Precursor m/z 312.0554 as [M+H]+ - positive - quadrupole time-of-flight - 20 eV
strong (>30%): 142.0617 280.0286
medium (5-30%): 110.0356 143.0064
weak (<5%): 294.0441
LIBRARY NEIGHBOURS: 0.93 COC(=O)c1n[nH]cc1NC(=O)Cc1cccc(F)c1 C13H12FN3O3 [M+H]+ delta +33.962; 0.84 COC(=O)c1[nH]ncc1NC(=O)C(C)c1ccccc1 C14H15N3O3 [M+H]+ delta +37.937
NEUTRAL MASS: 311.0473
FORMULA: C13H11ClFN3O3
RDBE: 9
SMILES: COC(=O)c1n[nH]cc1NC(=O)Cc1c(F)cccc1Cl
